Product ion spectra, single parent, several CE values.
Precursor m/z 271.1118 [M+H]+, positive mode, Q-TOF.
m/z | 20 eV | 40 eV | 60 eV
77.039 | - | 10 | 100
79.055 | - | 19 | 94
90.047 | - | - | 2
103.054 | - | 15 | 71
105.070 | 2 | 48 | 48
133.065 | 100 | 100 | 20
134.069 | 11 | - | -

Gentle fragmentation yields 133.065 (C9H9O+) as the main ion, while stronger fragmentation makes 77.039 (C6H5+) the main ion.
Elemental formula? C12H18N2O3S
Identify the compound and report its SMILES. O=S(C)(=O)NCCNC(=O)c1ccc(CC)cc1
